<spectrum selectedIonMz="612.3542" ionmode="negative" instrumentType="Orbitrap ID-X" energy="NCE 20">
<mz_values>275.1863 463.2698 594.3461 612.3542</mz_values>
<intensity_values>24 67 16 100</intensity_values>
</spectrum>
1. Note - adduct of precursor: [M-H]-
2. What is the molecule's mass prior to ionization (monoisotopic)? 613.3628
3. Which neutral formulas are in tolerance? C25H49F2N7O8 (+0.7 ppm), C36H47N5O4 (-2.2 ppm), C33H50F3NO6 (+4.0 ppm), C33H48FN5O5 (-4.0 ppm), C30H55Cl2F2N3O3 (+4.3 ppm); 122 CHNOPSFCl formulas within 5 ppm
4. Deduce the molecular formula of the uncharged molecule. C36H47N5O4
5. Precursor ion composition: C36H46N5O4-
6. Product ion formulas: 594.3461 C36H44N5O3-; 463.2698 C27H35N4O3-
7. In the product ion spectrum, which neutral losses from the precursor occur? H2O (water) to 594.3461
8. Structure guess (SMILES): CC(C)(C)NC(=O)C1CN(Cc2cccnc2)CCN1CC(O)CC(Cc1ccccc1)C(=O)NC1c2ccccc2CC1O
9. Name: indinavir
